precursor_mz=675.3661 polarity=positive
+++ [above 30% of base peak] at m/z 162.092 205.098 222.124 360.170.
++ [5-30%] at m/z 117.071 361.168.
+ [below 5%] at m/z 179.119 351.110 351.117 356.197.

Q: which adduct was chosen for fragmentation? [2M+H]+
What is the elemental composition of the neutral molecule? C20H23N3O2
What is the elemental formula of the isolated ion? C40H47N6O4+
Equivalents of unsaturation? 11
Molecular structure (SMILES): CC(=O)Nc1cccc(C(C)NC(=O)NC2CCc3ccccc32)c1
MS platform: Bruker timsTOF Pro 2
Which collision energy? 40 eV
CCS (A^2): 254.9
